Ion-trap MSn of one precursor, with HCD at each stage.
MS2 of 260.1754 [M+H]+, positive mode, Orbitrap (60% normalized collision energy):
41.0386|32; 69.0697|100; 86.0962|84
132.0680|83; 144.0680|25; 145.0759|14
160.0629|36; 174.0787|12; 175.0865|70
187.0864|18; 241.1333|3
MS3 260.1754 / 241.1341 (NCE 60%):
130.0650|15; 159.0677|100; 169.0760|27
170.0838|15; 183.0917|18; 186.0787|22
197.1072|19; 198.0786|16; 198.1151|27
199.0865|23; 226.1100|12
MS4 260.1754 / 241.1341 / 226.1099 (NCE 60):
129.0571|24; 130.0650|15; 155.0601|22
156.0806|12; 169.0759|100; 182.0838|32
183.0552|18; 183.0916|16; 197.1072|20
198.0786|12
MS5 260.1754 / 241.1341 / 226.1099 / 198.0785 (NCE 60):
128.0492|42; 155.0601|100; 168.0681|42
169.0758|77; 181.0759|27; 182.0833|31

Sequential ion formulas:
C15H22N3O+, minus H5N gives C15H17N2O+, minus CH3 gives C14H14N2O+, minus C2H4 gives C12H10N2O+
1. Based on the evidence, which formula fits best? C15H21N3O
2. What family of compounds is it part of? Quinolines and derivatives / Aminoquinolines and derivatives
3. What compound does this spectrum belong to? Primaquine
4. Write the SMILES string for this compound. COc1cc(NC(C)CCCN)c2ncccc2c1
